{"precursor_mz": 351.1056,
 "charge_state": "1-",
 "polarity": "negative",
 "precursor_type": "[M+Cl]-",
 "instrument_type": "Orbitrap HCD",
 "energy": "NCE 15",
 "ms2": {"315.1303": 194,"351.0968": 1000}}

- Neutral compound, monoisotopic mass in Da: 316.1358
- Anyone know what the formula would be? C16H20N4OS
- In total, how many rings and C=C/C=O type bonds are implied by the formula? 9
- Proposed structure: C1CN(c2ccccn2)CCC1CNC(=O)Nc1cccs1
